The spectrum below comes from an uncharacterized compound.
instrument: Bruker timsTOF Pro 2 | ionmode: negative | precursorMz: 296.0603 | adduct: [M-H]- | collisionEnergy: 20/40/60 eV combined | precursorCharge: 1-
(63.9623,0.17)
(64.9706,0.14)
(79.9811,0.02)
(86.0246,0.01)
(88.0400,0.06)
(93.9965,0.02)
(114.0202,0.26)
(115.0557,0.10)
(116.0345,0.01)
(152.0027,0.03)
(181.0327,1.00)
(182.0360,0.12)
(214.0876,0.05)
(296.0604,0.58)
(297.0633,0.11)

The [M-H]- assignment implies a neutral mass of 296.0603 + 1.0073 = 297.0676 Da.
Entry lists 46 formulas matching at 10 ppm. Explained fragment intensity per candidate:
C13H15NO5S +1.6 ppm, 95%
C10H16FNO6S -2.2 ppm, 84%
C8H16ClN5O3S +4.5 ppm, 89%
C11H12FN5O2S -6.7 ppm, 95%
Tied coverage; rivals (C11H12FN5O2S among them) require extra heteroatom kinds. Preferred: C13H15NO5S, +1.6 ppm, RDBE 7.
Product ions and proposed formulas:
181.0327 C9H9O2S-, loss of C4H5NO3
115.0557 C9H7-, loss of C4H7NO5S
114.0202 C4H4NO3-, loss of C9H10O2S
64.9706 HO2S-, loss of C13H13NO3
63.9623 O2S-, loss of C13H14NO3
Substructures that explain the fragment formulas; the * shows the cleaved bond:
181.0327 *S(=O)(=O)C1Cc2ccccc2C1
115.0557 *C1Cc2ccccc2C1
114.0202 *N1CC(O)(C(=O)O)C1
All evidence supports C13H15NO5S with the connectivity C1c2ccccc2CC1S(=O)(=O)N1CC(O)(C(=O)O)C1.
